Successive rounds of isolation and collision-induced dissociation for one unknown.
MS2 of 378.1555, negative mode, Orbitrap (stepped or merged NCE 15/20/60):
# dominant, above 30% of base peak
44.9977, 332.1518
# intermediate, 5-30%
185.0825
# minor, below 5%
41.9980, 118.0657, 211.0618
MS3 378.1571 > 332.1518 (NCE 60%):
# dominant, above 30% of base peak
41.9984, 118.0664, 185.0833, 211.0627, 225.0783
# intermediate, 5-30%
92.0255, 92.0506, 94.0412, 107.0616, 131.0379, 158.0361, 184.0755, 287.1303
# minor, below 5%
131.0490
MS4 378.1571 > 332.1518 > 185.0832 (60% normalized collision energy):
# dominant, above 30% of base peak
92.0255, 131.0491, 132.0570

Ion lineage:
C20H20N5O3- -(CH2O2)-> C19H18N5O- -(C9H9NO)-> C10H9N4-
So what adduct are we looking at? [M+HCOO]-
Formula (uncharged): C19H19N5O
Annotation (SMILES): Cc1cncc(CCC(=O)Nc2ccc(Nc3ncccn3)cc2)c1
